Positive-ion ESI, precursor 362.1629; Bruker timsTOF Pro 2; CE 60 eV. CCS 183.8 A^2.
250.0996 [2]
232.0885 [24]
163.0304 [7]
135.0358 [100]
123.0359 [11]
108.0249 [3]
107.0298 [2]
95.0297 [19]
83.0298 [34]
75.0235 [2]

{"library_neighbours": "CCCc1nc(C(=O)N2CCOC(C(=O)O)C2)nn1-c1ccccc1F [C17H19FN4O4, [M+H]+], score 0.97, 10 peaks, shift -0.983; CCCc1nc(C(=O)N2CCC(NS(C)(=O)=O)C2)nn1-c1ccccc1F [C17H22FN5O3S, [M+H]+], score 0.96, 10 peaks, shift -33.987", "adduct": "[M+H]+", "neutral_mass": "361.1550", "formula": "C17H20FN5O3", "smiles": "c1(F)ccccc1-n1nc(C(=O)N2CCOC(C(N)=O)C2)nc1CCC"}
